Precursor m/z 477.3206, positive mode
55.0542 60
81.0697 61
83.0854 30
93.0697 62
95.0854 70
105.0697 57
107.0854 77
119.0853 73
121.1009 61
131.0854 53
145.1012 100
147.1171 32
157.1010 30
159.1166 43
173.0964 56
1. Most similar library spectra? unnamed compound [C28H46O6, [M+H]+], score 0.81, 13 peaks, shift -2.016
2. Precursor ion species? [M+H]+
3. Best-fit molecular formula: C28H44O6
4. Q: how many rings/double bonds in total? 7
5. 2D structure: C=C(CC(O)C(C)(O)C1CCC2(O)C3=CC(=O)C4CC(O)C(O)CC4(C)C3CCC12C)C(C)C
6. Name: Ergosta-7,24(28)-dien-6-one, 2,3,14,20,22-pentahydroxy-, (2beta,3beta,5beta,22R)-
7. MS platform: Orbitrap ID-X
8. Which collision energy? NCE 60%
